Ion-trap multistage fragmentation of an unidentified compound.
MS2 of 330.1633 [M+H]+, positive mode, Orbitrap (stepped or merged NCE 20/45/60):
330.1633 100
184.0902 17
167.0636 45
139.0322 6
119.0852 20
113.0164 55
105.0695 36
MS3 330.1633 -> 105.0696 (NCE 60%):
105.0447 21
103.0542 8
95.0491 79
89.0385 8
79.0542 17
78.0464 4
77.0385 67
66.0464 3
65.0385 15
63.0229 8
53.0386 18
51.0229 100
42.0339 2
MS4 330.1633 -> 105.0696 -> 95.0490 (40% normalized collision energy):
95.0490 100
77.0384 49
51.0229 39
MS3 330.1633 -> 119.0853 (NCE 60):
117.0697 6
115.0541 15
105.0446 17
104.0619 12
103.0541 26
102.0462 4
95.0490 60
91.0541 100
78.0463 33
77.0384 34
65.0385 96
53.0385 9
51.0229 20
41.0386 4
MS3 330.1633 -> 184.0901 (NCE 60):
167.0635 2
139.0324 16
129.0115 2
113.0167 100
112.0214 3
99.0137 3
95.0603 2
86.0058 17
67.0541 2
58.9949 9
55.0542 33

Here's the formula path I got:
C18H24N3OS+ -(C10H15N3OS)-> C8H9+
C18H24N3OS+ -(C9H13N3OS)-> C9H11+
C18H24N3OS+ -(C10H10O)-> C8H14N3S+
Formula	C18H23N3OS
Smiles	Cc1ccccc1CCC(=O)NC1CCN(c2nccs2)CC1
